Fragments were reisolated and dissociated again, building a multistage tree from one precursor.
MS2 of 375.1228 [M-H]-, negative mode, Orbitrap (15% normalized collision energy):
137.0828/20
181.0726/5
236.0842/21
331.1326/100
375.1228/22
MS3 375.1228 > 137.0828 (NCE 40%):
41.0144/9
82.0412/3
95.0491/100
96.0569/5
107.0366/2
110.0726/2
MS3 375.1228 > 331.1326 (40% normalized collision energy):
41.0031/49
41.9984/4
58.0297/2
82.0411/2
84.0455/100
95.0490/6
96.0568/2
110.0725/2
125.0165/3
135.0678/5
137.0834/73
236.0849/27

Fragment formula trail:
C18H20ClN4O3- -(C12H11ClO3)-> C6H9N4-
C18H20ClN4O3- -(CO2)-> C17H20ClN4O-
Candidate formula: C18H21ClN4O3. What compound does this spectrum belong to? 7-[4-(4-chlorophenyl)-3-methylbutanoyl]-3-methyl-5H,6H,7H,8H-[1,2,4]triazolo[4,3-a]pyrazine-6-carboxylic acid. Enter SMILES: Cc1nnc2n1CC(C(=O)O)N(C(=O)CC(C)Cc1ccc(Cl)cc1)C2.
